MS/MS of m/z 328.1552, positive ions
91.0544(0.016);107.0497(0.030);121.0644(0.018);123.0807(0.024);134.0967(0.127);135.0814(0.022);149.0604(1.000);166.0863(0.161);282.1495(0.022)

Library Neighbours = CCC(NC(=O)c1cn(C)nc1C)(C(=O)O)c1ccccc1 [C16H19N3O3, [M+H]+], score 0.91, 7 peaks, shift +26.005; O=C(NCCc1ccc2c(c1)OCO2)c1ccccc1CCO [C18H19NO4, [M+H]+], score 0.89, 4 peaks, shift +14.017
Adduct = [M+H]+
Neutral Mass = 327.1471
Candidate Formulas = C19H21NO4 (+2.6 ppm), C17H26FNS2 (-3.5 ppm), C14H19F2N5O2 (-8.4 ppm); 39 CHNOPSFCl formulas within 10 ppm
Formula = C19H21NO4
Fragments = 166.0863 C9H12NO2+, 149.0604 C9H9O2+, 134.0967 C9H12N+, 107.0497 C7H7O+
Smiles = O(C)c1cc(C(=O)NC(CC)(C(=O)O)c2ccccc2)ccc1C
Instrument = Bruker timsTOF Pro 2
Collision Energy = 20 eV
Ccs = 177.7
